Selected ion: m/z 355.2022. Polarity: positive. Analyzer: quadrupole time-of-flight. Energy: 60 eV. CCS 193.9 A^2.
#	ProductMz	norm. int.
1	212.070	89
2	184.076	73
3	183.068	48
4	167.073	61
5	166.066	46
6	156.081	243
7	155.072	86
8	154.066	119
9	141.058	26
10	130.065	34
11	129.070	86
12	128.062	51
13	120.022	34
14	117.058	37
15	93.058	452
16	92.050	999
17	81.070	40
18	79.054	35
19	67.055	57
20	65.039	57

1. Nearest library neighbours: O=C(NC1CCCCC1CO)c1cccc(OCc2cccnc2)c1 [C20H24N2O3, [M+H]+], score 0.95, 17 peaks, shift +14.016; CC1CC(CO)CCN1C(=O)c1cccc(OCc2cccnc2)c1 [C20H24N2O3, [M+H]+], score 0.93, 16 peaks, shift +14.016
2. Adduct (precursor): [M+H]+
3. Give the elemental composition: C21H26N2O3
4. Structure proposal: CC(C)C1CC(NC(=O)c2cccc(OCc3cccnc3)c2)CCO1
5. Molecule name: N-[2-(propan-2-yl)oxan-4-yl]-3-[(pyridin-3-yl)methoxy]benzamide
